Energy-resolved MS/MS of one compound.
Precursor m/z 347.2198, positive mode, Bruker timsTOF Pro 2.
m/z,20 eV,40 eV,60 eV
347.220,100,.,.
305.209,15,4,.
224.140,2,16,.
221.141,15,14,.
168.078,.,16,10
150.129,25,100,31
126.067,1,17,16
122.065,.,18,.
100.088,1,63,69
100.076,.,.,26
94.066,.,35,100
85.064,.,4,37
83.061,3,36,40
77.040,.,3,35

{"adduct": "[M+H]+", "fragments": "305.209 C15H25N6O+, 224.140 C11H18N3O2+, 168.078 C7H10N3O2+, 126.067 C5H8N3O+, 100.088 C4H10N3+, 100.076 C5H10NO+, 85.064 C5H9O+, 83.061 C4H7N2+", "formula": "C17H26N6O2", "smiles": "C(C)(=O)N(C)CCc1noc(C2CCc3nnn(CC(C)C)c3C2)n1"}
